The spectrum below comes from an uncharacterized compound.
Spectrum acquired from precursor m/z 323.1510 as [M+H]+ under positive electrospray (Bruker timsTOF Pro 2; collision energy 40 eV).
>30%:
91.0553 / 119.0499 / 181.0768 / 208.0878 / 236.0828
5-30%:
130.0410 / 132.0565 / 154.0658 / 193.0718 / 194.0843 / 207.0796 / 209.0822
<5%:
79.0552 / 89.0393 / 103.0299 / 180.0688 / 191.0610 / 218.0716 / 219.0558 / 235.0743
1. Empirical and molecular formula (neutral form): C18H18N4O2
2. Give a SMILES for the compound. N#Cc1cccnc1NCc1cccc(C(=O)N2CCOCC2)c1
